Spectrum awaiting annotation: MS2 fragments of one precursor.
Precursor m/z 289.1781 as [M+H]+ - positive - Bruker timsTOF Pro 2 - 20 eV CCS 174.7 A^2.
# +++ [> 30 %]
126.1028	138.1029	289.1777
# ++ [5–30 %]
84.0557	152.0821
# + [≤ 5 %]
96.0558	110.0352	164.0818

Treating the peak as [M+H]+ leaves a neutral of 289.1781 - 1.0073 = 288.1708 Da.
Only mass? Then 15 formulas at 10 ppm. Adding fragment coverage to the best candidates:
C16H23F3O +2.5 ppm, 100%
C14H20N6O +3.3 ppm, 100%
C18H24O3 -6.0 ppm, 100%
C13H24N2O5 +8.0 ppm, 98%
Both C14H20N6O and C18H24O3 annotate the same product ions, yet the formula is C14H20N6O (+3.3 ppm, RDBE 8).
Explaining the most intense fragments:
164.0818 C8H10N3O+, loss of C6H11N3
152.0821 C7H10N3O+, loss of C7H11N3
138.1029 C7H12N3+, loss of C7H9N3O
126.1028 C6H12N3+, loss of C8H9N3O
110.0352 C4H4N3O+, loss of C10H17N3
84.0557 C3H6N3+, loss of C11H15N3O
These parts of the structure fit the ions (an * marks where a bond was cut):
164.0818 *C(=O)Nc1cc(C2CC2C)n[nH]1
152.0821 *C(=O)Nc1ccn(C(C)C)n1
138.1029 *Nc1cc(C2CC2C)n[nH]1
126.1028 *Nc1ccn(C(C)C)n1
This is 1-[3-(2-methylcyclopropyl)-1H-pyrazol-5-yl]-3-[1-(propan-2-yl)-1H-pyrazol-3-yl]urea (C14H20N6O): CC(C)n1ccc(NC(=O)Nc2cc(C3CC3C)n[nH]2)n1
